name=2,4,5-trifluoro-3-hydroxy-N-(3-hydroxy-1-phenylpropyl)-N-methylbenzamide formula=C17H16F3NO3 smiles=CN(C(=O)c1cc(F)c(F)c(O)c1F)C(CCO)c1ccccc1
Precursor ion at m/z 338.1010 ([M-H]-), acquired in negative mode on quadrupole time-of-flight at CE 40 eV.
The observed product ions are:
mz,intensity
118.003,4
125.992,3
127.000,18
129.016,3
145.998,85
147.006,25
186.038,6
204.028,23
222.094,2
223.045,2
250.088,2
253.055,6
258.038,100
272.053,2
273.061,24
274.069,19
300.085,6
318.095,2
338.103,16
